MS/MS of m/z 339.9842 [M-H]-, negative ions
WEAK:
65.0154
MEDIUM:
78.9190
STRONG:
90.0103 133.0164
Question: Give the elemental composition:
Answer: C14H8BrN5O
Question: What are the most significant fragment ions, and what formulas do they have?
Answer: 133.0164 C5HN4O-, 90.0103 C4N3-, 78.9190 Br-
Question: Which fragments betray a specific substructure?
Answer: 78.9190 = bromide
Question: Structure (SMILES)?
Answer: N#Cc1cn[nH]c1NC(=O)c1nc2ccccc2cc1Br
Question: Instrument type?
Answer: Bruker timsTOF Pro 2
Question: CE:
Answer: 60 eV
Question: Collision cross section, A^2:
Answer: 169.8
